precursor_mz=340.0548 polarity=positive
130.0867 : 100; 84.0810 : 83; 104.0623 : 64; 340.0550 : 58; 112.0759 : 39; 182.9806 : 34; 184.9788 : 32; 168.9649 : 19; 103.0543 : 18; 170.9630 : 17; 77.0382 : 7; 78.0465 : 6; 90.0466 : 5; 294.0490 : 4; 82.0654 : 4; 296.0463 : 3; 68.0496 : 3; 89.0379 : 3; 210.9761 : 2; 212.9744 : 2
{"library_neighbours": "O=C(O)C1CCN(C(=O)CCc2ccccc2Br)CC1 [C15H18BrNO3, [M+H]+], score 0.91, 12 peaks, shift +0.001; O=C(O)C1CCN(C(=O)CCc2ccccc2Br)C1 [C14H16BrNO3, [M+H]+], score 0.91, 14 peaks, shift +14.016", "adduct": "[M+H]+", "formula": "C15H18BrNO3", "fragments": "182.9806 C8H8Br+, 168.9649 C7H6Br+, 130.0867 C6H12NO2+, 112.0759 C6H10NO+, 104.0623 C8H8+, 103.0543 C8H7+, 84.0810 C5H10N+, 77.0382 C6H5+", "smiles": "CC1(C(=O)O)CCN(C(=O)CCc2ccccc2Br)C1", "name": "1-[3-(2-bromophenyl)propanoyl]-3-methylpyrrolidine-3-carboxylic acid", "instrument": "Bruker timsTOF Pro 2", "collision_energy": "stepped 20/40/60 eV", "ccs": "165.8"}
